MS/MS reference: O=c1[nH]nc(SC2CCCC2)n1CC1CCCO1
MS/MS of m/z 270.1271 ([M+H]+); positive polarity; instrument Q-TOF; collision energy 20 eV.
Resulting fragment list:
(202.065,999),
(270.128,829),
(118.008,116),
(184.055,108),
(186.071,74),
(85.066,24)
Ion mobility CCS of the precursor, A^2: 161.8
